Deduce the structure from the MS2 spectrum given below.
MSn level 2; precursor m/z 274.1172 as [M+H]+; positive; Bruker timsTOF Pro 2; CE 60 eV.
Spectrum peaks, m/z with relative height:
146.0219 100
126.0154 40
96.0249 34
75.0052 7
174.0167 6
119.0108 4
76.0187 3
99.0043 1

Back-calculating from [M+H]+, 274.1172 - 1.0073 yields a neutral mass of 273.1099 Da.
Within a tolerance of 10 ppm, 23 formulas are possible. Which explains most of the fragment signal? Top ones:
C8H16N7O2P -1.4 ppm, 82%
C7H20N3O6P +3.5 ppm, 78%
C12H14F3N3O +3.8 ppm, 100%
C10H11N9O +4.6 ppm, 78%
C10H19N5S2 +6.4 ppm, 77%
The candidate C12H14F3N3O wins on explained fragment intensity; error +3.8 ppm, RDBE 6.
The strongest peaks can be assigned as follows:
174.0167 C7H3F3NO+, loss of C5H12N2
146.0219 C6H3F3N+, loss of C6H12N2O
126.0154 C6H2F2N+, loss of C6H13FN2O
Fragment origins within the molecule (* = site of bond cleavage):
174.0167 *C(=O)c1ccc(C(F)(F)F)nc1
146.0219 *c1ccc(C(F)(F)F)nc1
Which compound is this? 2-methyl-1-[6-(trifluoromethyl)pyridine-3-carbonyl]piperazine, C12H14F3N3O, SMILES CC1CNCCN1C(=O)c1ccc(C(F)(F)F)nc1.
